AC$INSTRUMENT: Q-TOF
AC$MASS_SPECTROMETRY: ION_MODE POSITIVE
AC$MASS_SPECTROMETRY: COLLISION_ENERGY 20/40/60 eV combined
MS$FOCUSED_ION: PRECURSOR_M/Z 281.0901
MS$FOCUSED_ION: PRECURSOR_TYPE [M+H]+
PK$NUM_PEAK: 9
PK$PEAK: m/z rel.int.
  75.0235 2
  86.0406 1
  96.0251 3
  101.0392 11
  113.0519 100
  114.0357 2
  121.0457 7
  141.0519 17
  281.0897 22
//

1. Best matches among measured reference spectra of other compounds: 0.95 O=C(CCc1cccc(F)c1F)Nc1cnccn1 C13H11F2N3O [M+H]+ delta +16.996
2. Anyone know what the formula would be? C14H11F3N2O
3. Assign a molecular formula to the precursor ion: C14H12F3N2O+
4. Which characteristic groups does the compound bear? amide; benzene ring; pyridine; aryl fluoride
5. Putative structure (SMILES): CC(C(=O)Nc1ccncc1F)c1c(F)cccc1F
